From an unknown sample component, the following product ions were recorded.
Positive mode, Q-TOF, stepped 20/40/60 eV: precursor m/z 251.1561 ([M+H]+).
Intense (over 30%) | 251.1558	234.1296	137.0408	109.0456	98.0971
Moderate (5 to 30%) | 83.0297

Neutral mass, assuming [M+H]+: 251.1561 - 1.0073 = 250.1488 Da.
We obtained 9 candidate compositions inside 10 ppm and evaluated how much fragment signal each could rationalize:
C14H19FN2O +2.7 ppm, 100%
C14H22N2S -6.2 ppm, 74%
C17H18N2 +7.3 ppm, 74%
The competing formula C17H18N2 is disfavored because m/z 109.0456, explained by C14H19FN2O as C7H6F+, is not a subformula ion of it.
C14H19FN2O accounts for the largest share of fragment intensity and is selected (+2.7 ppm, RDBE 6).
Product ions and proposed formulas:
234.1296 C14H17FNO+, loss of ammonia (H3N)
137.0408 C8H6FO+, loss of C6H14N2
109.0456 C7H6F+, loss of C7H14N2O; fluorobenzyl
98.0971 C6H12N+, loss of C8H8FNO
Fragment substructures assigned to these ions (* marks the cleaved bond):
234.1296 *CCC(C)C(C*)NC(=O)c1ccc(C)c(F)c1
137.0408 *C(=O)c1ccc(C)c(F)c1
109.0456 *c1ccc(C)c(F)c1
98.0971 *C1CNCCC1C
Solution: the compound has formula C14H19FN2O and SMILES Cc1ccc(C(=O)NC2CNCCC2C)cc1F.
